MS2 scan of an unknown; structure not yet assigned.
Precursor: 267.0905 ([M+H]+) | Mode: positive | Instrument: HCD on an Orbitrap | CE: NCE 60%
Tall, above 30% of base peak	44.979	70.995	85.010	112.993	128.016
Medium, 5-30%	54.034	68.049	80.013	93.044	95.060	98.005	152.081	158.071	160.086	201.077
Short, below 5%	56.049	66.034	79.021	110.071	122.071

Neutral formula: C11H14N4O2S
Structure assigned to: (2-{[(3-methoxy-1,2-thiazol-5-yl)methyl](methyl)amino}pyrimidin-4-yl)methanol
In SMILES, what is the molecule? COc1cc(CN(C)c2nccc(CO)n2)sn1
